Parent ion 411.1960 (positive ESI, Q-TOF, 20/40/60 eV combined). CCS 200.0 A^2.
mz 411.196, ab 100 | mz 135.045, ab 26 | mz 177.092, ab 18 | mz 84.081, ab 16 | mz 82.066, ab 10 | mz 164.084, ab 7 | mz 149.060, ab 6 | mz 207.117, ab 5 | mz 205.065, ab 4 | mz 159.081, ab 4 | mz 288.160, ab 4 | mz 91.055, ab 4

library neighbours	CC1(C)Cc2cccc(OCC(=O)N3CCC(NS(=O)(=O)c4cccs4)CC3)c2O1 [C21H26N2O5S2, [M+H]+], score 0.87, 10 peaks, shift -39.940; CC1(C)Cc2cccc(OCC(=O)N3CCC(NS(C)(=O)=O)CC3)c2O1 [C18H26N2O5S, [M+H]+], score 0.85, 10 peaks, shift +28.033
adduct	[M+H]+
neutral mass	410.1875
formula	C20H30N2O5S
fragments	288.160 C17H22NO3+, 177.092 C11H13O2+, 164.084 C10H12O2+, 159.081 C11H11O+, 149.060 C9H9O2+, 135.045 C8H7O2+, 84.081 C5H10N+, 82.066 C5H8N+
smiles	CCCS(=O)(=O)NC1CCN(C(=O)COc2cccc3c2OC(C)(C)C3)CC1
